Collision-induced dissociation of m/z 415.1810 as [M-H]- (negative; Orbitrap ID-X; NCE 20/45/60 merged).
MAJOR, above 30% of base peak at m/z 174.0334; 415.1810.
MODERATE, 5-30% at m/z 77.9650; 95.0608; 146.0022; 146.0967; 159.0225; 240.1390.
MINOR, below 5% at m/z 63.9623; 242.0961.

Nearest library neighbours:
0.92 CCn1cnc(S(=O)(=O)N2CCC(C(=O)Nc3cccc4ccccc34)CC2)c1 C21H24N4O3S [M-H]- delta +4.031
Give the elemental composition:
C21H28N4O3S
What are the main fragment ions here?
95.0608 C5H7N2-, 77.9650 NO2S-
Exam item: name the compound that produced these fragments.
1-[(1-ethyl-1H-imidazol-4-yl)sulfonyl]-N-(5,6,7,8-tetrahydronaphthalen-1-yl)piperidine-4-carboxamide
Best-matching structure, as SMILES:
CCn1cnc(S(=O)(=O)N2CCC(C(=O)Nc3cccc4c3CCCC4)CC2)c1
